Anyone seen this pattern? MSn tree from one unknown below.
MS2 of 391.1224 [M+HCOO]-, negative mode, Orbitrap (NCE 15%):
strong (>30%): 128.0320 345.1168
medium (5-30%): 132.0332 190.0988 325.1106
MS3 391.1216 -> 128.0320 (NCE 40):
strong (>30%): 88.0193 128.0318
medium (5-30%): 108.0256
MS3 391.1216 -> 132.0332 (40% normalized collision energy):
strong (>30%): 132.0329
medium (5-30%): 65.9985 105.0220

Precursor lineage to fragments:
C18H17F2N4O4- -(C12H13N3O4)-> C6H4F2N-
C18H17F2N4O4- -(C11H13F2N2O3)-> C7H4N2O-
1. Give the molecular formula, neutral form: C17H16F2N4O2
2. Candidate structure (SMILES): CN(C)Cc1noc2ccc(NC(=O)Nc3c(F)cccc3F)cc12
